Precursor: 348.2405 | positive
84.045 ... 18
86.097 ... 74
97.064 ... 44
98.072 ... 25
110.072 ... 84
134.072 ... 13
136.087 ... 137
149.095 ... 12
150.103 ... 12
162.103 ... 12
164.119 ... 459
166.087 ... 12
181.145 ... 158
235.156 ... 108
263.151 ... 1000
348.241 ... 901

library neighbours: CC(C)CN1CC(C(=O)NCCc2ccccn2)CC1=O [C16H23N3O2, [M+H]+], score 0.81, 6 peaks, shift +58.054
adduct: [M+H]+
formula: C18H29N5O2
fragments: 263.151 C13H19N4O2+, 235.156 C12H19N4O+, 181.145 C9H17N4+, 164.119 C9H14N3+, 136.087 C7H10N3+, 110.072 C5H8N3+, 97.064 C6H9O+, 86.097 C5H12N+
groups: amide, lactam, piperidine
name: 4-{4-[(4-methyl-4H-1,2,4-triazol-3-yl)methyl]piperidine-1-carbonyl}-1-(2-methylpropyl)pyrrolidin-2-one
smiles: CC(C)CN1CC(C(=O)N2CCC(Cc3nncn3C)CC2)CC1=O
instrument: Bruker timsTOF Pro 2
collision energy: stepped 20/40/60 eV
ccs: 181.1
